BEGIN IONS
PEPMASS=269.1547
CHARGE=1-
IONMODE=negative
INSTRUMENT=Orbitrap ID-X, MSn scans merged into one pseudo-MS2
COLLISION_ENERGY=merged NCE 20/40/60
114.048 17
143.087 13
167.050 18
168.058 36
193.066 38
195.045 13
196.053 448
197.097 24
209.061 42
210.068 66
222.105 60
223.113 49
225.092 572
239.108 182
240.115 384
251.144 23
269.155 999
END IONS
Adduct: [M-H]-. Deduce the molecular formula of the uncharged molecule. C18H22O2. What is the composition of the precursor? C18H21O2-. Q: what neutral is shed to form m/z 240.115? C2H5. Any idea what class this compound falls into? Benzene and substituted derivatives. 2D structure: CCCc1ccc(O)c(-c2cc(CCC)ccc2O)c1. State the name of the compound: Tetrahydromagnolol.
